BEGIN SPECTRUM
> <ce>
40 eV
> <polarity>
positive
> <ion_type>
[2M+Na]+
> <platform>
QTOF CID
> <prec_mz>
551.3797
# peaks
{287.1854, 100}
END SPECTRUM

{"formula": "C14H24N4O"}
